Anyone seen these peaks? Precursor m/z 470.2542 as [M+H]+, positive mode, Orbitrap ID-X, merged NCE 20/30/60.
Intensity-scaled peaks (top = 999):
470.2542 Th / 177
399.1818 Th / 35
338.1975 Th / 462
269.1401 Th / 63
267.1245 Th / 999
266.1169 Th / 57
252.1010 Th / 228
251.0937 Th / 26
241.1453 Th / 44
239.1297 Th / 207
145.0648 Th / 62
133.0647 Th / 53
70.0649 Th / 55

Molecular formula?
C28H31N5O2
Compound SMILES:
CC1(C)C(=O)N(C2CCc3c(O)cccc32)c2nc(Nc3cccc(CN4CCCC4)c3)ncc21
